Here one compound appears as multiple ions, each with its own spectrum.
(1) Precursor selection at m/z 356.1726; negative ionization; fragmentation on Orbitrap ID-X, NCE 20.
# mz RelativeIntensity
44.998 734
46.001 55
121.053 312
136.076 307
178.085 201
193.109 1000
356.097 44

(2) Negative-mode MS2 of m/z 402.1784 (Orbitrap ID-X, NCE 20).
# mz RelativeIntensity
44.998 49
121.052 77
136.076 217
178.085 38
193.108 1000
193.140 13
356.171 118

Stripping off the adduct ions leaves 357.1799 from 356.1726 as [M-H]-, 357.1802 from 402.1784 as [M+HCOO]-.
{"formula": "C18H23N5O3", "fragments": "from the [M+HCOO]- precursor, 121.052 C5H5N4-", "smiles": "COc1ccc(NC(=O)Nc2cnc(OC)nc2N2CCCC2)c(C)c1"}
